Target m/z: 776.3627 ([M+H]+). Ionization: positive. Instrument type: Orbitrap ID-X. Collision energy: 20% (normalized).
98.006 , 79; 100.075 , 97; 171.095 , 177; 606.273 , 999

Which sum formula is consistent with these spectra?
C40H53N7O5S2
Compound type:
Amino acids, peptides, and analogues
Identified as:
Cobicistat
In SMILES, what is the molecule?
CC(C)c1nc(CN(C)C(=O)NC(CCN2CCOCC2)C(=O)NC(CCC(Cc2ccccc2)NC(=O)OCc2cncs2)Cc2ccccc2)cs1
